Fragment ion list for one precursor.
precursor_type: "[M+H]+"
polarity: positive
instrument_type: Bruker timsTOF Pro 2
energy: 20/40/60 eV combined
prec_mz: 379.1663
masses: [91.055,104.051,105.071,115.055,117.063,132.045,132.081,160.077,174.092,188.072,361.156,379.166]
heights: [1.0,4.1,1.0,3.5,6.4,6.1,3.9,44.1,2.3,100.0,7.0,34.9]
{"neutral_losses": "H2O (water) to 361.156", "formula": "C22H22N2O4", "name": "rac-(3R,4R)-1-[3-(2-oxopyrrolidin-1-yl)benzoyl]-4-phenylpyrrolidine-3-carboxylic acid", "smiles": "C1(C(=O)O)CN(C(=O)c2cccc(N3CCCC3=O)c2)CC1c1ccccc1"}
